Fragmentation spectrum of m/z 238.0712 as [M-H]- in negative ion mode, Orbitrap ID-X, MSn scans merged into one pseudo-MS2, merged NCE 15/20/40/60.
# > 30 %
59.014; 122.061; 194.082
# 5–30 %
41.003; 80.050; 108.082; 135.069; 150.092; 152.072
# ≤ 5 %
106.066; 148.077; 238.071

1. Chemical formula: C11H13NO5
2. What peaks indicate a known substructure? 59.014 = acetate or sugar cross-ring ion
3. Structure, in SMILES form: CC(=O)c1[nH]cc(CCC(=O)O)c1CC(=O)O
4. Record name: 3-[5-acetyl-4-(carboxymethyl)-1H-pyrrol-3-yl]propanoic acid
